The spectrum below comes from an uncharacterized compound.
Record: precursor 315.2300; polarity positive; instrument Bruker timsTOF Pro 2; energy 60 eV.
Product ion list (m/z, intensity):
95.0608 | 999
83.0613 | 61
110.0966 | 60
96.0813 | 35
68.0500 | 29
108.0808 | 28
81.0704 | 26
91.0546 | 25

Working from [M+H]+: M = 315.2300 - 1.0073 = 314.2227 Da.
There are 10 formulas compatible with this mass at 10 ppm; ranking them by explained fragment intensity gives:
C14H27FN6O -1.0 ppm, 100%
C17H26N6 +2.6 ppm, 100%
C14H30N6S -8.1 ppm, 100%
C16H31ClN4 -3.2 ppm, 98%
Parsimony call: C17H26N6 (+2.6 ppm, RDBE 8) beats C14H30N6S, which covers the fragments equally but needs more heteroatom kinds.
Main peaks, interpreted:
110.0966 C7H12N+, loss of C10H15N5
96.0813 C6H10N+, loss of C11H17N5
95.0608 C5H7N2+, loss of C12H20N4
83.0613 C4H7N2+, loss of C13H20N4
Cleavage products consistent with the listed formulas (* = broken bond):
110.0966 *C1CC12CCNCC2
96.0813 *CC1(*)CCNCC1
Output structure Cc1n[nH]cc1CN(Cc1nccn1C)C1CC12CCNCC2, formula C17H26N6.
